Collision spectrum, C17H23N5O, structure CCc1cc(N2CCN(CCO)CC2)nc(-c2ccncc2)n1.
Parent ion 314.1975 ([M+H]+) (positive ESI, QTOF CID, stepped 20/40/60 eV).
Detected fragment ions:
m/z 314.1979 <100%>[C17H24N5O+] 227.1296 <36%>[C13H15N4+] 213.1141 <35%>[C12H13N4+] 105.0455 <9%>[C6H5N2+] 253.1440 <6%>[C15H17N4+] 225.1139 <6%>[C13H13N4+] 212.1065 <5%> 200.1083 <4%> 282.1710 <4%>[C16H20N5+] 198.0908 <3%> 255.1604 <3%>[C15H19N4+] 186.1033 <3%>[C11H12N3+] 80.0496 <3%>[C5H6N+] 226.1197 <3%> 185.0947 <3%>
